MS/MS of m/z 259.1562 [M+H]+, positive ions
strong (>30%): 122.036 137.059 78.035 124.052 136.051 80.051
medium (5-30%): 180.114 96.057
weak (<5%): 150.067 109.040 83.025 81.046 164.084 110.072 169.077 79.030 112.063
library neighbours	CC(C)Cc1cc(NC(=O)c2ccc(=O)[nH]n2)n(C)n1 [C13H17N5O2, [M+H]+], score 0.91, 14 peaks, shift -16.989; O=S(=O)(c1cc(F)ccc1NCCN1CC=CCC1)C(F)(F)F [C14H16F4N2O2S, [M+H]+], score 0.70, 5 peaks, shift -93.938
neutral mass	258.1481
formula	C14H18N4O
precursor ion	C14H19N4O+
rdbe	8
smiles	CC(C)Cc1cc(NC(=O)c2ccccn2)n(C)n1
instrument	Bruker timsTOF Pro 2
collision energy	60 eV
ccs	164.2
